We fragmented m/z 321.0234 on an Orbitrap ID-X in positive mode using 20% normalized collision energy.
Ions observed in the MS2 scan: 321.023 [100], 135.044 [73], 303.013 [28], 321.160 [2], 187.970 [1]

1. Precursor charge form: [M+H]+
2. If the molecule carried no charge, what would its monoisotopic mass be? 320.0160
3. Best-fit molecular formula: C14H13BrN2O2
4. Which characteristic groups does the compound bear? amide; methoxy; benzene ring; pyridine; aryl bromide
5. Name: N-(5-bromo-6-methylpyridin-2-yl)-2-methoxybenzamide
6. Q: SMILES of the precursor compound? COc1ccccc1C(=O)Nc1ccc(Br)c(C)n1
